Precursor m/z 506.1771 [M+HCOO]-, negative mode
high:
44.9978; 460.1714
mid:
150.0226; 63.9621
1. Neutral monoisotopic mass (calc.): 461.1785
2. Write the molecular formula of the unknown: C23H28FN3O4S
3. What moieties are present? sulfonamide, urea, benzene ring, morpholine, pyrrolidine, aryl fluoride
4. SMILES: O=C(NCc1ccccc1CS(=O)(=O)N1CCOCC1)N1CCCC1c1ccc(F)cc1
5. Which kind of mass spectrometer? Orbitrap ID-X
6. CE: 15% (normalized)
